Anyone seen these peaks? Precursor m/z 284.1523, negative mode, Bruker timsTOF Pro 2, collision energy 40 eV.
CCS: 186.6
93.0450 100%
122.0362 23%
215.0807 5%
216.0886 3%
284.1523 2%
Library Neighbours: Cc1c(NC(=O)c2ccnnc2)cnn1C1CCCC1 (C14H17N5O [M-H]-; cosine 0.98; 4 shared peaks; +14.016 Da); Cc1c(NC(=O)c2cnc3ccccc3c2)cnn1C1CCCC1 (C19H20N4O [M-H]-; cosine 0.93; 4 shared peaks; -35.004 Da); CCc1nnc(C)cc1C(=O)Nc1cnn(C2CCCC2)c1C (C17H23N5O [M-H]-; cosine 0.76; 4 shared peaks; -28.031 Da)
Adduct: [M-H]-
Formula: C15H19N5O
Fragments: 215.0807 C10H9N5O-; 122.0362 C5H4N3O-; 93.0450 C5H5N2-
Smiles: Cc1nnccc1C(=O)Nc1cnn(C2CCCC2)c1C
